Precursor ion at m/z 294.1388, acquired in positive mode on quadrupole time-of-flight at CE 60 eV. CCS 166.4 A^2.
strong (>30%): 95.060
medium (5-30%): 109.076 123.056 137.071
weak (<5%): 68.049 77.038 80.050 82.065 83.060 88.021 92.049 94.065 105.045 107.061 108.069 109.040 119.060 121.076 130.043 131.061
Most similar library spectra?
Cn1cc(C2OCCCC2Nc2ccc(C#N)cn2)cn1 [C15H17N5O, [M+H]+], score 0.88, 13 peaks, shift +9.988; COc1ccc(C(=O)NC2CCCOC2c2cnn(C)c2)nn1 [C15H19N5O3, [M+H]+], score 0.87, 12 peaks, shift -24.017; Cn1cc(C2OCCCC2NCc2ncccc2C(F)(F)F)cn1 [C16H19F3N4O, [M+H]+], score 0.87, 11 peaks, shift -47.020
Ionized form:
[M+H]+
Candidate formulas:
C7H18F3N5O4 (+1.5 ppm), C13H19N5OS (+1.7 ppm), C8H14F3N9 (-3.1 ppm), C18H16FN3 (-4.4 ppm), C10H23N5OS2 (-9.8 ppm); 22 CHNOPSFCl formulas within 10 ppm
What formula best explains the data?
C13H19N5OS
Q: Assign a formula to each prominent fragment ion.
137.071 C7H9N2O+; 109.076 C6H9N2+; 95.060 C5H7N2+
Structural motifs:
pyrazole
Structure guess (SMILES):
CCc1nsc(NC2CCCOC2c2cnn(C)c2)n1
